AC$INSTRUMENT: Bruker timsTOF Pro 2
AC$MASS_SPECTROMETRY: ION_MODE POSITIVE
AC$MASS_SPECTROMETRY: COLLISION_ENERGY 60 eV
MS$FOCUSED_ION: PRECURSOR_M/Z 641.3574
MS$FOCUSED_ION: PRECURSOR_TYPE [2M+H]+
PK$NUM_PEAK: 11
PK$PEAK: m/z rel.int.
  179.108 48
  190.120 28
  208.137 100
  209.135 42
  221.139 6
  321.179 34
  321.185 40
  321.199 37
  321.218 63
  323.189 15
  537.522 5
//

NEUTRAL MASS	320.1736
FORMULA	C17H24N2O4
SMILES	COc1cc2c(cc1OC)CCN(C(=O)C1CNCCO1)CC2
